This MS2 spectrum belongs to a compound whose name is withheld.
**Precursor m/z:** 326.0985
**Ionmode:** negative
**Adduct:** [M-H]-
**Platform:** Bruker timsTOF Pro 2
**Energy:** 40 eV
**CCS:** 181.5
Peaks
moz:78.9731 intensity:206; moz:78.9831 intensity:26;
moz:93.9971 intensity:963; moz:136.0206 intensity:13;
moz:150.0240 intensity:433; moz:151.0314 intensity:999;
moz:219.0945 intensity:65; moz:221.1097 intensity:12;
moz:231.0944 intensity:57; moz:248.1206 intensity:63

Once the [M-H]- adduct is accounted for, M = 326.0985 + 1.0073 = 327.1058 Da.
10 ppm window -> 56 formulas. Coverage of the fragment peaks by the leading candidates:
C15H22NO3PS -0.1 ppm, 100%
C16H22ClNO2S -0.6 ppm, 100%
C14H18FN3O3S +1.5 ppm, 100%
C12H20F2NO5P +3.2 ppm, 100%
C10H17F3N5O2P -4.3 ppm, 100%
Tie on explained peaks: C14H18FN3O3S vs C15H22NO3PS. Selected C14H18FN3O3S at +1.5 ppm, RDBE 7.
Working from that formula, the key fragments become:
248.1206 C13H15FN3O-, loss of CH2O2S
231.0944 C13H12FN2O-, loss of CH5NO2S
219.0945 C12H12FN2O-, loss of C2H5NO2S
151.0314 C7H4FN2O-, loss of C7H13NO2S
93.9971 CH4NO2S-, loss of C13H13FN2O
78.9731 HNO2S-, loss of C14H16FN2O
Assigned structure CS(=O)(=O)NCC1CCN(c2nc3cc(F)ccc3o2)CC1; molecular formula C14H18FN3O3S.
